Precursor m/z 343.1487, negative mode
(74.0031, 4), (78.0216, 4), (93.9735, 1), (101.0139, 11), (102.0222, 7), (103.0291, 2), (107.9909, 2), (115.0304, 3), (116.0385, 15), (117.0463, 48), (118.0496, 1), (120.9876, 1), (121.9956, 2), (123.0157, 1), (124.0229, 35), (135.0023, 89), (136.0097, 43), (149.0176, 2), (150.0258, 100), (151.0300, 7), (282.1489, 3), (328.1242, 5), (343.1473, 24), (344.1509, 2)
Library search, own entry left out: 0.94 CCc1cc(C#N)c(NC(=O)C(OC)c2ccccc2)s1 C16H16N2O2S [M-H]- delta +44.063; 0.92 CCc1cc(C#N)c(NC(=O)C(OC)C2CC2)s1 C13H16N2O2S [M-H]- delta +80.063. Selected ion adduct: [M-H]-. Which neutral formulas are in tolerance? C19H24N2O2S (+0.4 ppm), C16H25FN2O3S (-3.0 ppm), C10H21N10O2P (-7.8 ppm); 62 CHNOPSFCl formulas within 10 ppm. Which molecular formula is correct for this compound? C19H24N2O2S. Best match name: N-(3-cyano-5-ethylthiophen-2-yl)-2-(3-hydroxyadamantan-1-yl)acetamide. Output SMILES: C12CC3CC(O)(C1)CC(CC(=O)Nc1sc(CC)cc1C#N)(C2)C3. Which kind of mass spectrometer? Bruker timsTOF Pro 2. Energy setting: 60 eV. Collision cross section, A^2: 187.2.
